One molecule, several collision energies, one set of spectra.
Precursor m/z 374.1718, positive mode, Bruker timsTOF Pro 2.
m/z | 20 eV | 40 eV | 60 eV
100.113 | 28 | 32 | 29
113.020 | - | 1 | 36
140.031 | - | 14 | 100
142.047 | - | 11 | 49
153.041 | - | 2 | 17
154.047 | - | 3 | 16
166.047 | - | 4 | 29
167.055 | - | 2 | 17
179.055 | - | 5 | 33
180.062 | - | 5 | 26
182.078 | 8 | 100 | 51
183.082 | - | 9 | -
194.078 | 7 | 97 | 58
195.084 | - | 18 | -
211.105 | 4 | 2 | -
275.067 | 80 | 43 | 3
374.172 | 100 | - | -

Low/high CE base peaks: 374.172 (C17H26F2N3O2S+) / 140.031 (C7H4F2N+).
Ion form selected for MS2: [M+H]+
Main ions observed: 275.067 C11H13F2N2O2S+; 194.078 C11H10F2N+; 182.078 C10H10F2N+; 180.062 C10H8F2N+; 166.047 C9H6F2N+; 154.047 C8H6F2N+; 142.047 C7H6F2N+; 140.031 C7H4F2N+
Anyone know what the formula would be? C17H25F2N3O2S
Report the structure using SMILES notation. CC1CCCN(S(=O)(=O)NCC2CCN(c3ccc(F)c(F)c3)C2)C1
